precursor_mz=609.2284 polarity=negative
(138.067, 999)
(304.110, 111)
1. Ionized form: [2M-H]-
2. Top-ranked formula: C15H16FN3O3
3. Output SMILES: CCn1cc(C(=O)NCC(C(=O)O)c2ccc(F)cc2)cn1
4. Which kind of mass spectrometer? Bruker timsTOF Pro 2
5. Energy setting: 40 eV
6. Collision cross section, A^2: 233.8
